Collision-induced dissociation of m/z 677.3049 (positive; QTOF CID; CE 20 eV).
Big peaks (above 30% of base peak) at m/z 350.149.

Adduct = [2M+Na]+
Formula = C18H21N3O3
Fragments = 350.149 C18H21N3NaO3+
